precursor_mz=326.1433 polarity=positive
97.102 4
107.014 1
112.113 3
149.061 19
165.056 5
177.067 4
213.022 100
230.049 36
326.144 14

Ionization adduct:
[M+H]+
Formula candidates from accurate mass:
C13H24FNO5S (+0.3 ppm), C15H21FN3O2P (+1.5 ppm), C13H22ClF2N3O2 (-2.6 ppm), C16H23NO4S (+3.8 ppm), C9H15F4N9 (-8.1 ppm); 36 CHNOPSFCl formulas within 10 ppm
Which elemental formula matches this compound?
C16H23NO4S
Fragment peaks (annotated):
230.049 C9H12NO4S+, 213.022 C9H9O4S+, 149.061 C9H9O2+
Report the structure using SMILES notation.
C1CCCC(CNS(=O)(=O)c2ccc3c(c2)OCCCO3)C1
Instrument:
Bruker timsTOF Pro 2
Which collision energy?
20 eV
